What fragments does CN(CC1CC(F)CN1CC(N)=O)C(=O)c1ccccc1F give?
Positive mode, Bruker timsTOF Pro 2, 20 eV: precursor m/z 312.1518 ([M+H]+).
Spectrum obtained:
dominant (over 30%) at m/z 267.1311 [C14H17F2N2O+] 312.1530 [C15H20F2N3O2+].
intermediate (5 to 30%) at m/z 159.0940 [C7H12FN2O+] 224.0895 [C12H12F2NO+] 139.0879.
minor (up to 5%) at m/z 247.1256 114.0723 [C6H9FN+] 94.0660.
